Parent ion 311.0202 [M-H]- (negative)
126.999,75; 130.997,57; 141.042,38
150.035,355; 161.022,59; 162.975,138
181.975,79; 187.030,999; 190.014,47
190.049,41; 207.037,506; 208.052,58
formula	C14H8ClF3N2O
fragments	187.030 C13H3N2-; 161.022 C7H4F3O-; 130.997 C5F3N-
groups	nitrile; benzene ring; pyridine; trifluoromethyl; aryl chloride
smiles	N#Cc1ccc(Cn2cc(C(F)(F)F)cc(Cl)c2=O)cc1
instrument	Bruker timsTOF Pro 2
collision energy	60 eV
ccs	161.8
